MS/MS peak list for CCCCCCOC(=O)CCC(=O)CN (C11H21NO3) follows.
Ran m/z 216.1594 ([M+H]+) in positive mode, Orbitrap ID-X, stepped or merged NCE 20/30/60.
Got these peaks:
tall [30-100%] | 86.0597 [C4H8NO+]; 114.0547 [C5H8NO2+]
medium [5-30%] | 41.0385 [C3H5+]; 43.0541 [C3H7+]; 55.0177 [C3H3O+]; 68.0492 [C4H6N+]; 132.0653 [C5H10NO3+]; 216.1598 [C11H22NO3+]
short [0-5%] | 57.0697 [C4H9+]; 69.0332 [C4H5O+]; 72.0441 [C3H6NO+]; 96.0441 [C5H6NO+]
